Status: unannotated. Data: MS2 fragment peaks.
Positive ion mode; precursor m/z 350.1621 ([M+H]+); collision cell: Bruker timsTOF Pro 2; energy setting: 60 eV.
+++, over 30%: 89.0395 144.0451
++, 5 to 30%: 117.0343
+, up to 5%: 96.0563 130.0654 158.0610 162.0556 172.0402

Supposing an [M+H]+ ion, M works out to 350.1621 - 1.0073 = 349.1548 Da.
Accurate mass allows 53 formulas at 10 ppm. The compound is C19H19N5O2 (+2.7 ppm, 13 rings plus double bonds).
Working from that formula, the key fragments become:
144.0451 C9H6NO+, loss of C10H14N4O
96.0563 C4H6N3+, loss of C15H14N2O2
Which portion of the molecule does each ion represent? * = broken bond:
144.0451 *c1cc2ccccc2c(=O)[nH]1
96.0563 *Nc1cccnn1
Structure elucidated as O=C(c1cc2ccccc2c(=O)[nH]1)N1CCC(Nc2cccnn2)CC1; its formula is C19H19N5O2.
